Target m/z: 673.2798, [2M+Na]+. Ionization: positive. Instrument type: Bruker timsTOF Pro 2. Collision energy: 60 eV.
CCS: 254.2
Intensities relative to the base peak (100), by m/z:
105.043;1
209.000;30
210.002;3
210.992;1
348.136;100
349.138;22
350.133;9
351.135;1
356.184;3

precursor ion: C30H46N6NaO6S2+
formula: C15H23N3O3S
rdbe: 6
smiles: CC(NC(=O)CS(=O)(=O)c1nccn1C)C1CC2CCC1C2
name: N-(1-{bicyclo[2.2.1]heptan-2-yl}ethyl)-2-[(1-methyl-1H-imidazol-2-yl)sulfonyl]acetamide
